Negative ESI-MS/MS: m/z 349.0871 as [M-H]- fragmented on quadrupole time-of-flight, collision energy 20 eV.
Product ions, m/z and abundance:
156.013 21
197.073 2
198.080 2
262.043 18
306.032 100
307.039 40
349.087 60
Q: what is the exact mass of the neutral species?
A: 350.0936
Q: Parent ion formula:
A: C16H17N2O5S-
Q: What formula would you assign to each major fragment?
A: 307.039 C13H11N2O5S-, 306.032 C13H10N2O5S-, 156.013 C6H6NO2S-
Q: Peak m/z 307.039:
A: C13H11N2O5S-
Q: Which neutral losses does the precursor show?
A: C3H6 (propene) to 307.039
Q: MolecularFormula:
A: C16H18N2O5S
Q: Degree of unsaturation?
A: 9
Q: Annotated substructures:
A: carboxylic acid, aniline nitrogen, sulfonamide, benzene ring, pyridine
Q: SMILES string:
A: Cc1ccc(S(=O)(=O)Nc2cccc(C(=O)O)c2OC(C)C)cn1
